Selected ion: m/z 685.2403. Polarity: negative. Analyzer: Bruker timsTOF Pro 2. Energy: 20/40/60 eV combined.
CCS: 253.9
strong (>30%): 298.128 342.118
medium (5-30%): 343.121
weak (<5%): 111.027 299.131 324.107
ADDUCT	[2M-H]-
FORMULA	C19H21NO3S
SMILES	c1(C)sc(C)cc1C(=O)N1CC(CCC(=O)O)Cc2ccccc21
